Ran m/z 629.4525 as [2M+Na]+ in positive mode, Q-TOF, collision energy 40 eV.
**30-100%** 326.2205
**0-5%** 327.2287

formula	C18H29N3O
fragments	326.2205 C18H29N3NaO+
